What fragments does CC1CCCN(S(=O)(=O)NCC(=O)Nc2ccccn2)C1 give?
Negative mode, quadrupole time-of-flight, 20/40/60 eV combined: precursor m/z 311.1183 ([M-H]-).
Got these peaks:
[64.9715, 7] <HO2S->, [91.9816, 13] <CH2NO2S->, [93.0461, 4] <C5H5N2->, [212.0138, 100] <C7H6N3O3S->, [311.1190, 16] <C13H19N4O3S->
CCS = 174.3
